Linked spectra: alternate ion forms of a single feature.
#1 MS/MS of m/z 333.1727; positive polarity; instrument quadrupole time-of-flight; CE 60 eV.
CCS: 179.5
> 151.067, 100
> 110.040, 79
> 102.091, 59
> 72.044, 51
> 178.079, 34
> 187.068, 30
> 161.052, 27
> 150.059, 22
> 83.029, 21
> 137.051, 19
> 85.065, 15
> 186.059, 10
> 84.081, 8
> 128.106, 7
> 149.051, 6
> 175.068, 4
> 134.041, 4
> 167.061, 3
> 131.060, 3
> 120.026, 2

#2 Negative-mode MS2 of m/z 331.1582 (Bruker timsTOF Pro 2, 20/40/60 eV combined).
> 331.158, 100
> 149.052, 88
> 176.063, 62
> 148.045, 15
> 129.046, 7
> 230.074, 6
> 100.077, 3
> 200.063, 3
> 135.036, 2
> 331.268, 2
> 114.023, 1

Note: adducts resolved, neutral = 332.1654 from 333.1727 as [M+H]+, 332.1655 from 331.1582 as [M-H]-.
Give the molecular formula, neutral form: C17H21FN4O2
Base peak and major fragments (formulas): from the [M+H]+ precursor, 178.079 C9H9FN3+; 151.067 C8H8FN2+; 110.040 C6H5FN+; 102.091 C5H12NO+; 72.044 C3H6NO+
Please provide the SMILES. CC(C)(C)C(=O)NCCC(=O)Nc1cc(F)ccc1-n1cccn1
